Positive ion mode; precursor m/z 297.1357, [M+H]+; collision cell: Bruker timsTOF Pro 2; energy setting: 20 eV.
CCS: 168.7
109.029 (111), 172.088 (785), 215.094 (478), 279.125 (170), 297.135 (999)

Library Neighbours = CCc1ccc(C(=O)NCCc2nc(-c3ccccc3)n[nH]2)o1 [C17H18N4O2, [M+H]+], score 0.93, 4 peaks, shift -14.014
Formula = C16H16N4O2
Fragments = 279.125 C16H15N4O+; 215.094 C11H11N4O+; 172.088 C10H10N3+
Smiles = c1(-c2n[nH]c(CCNC(=O)c3occc3C)n2)ccccc1
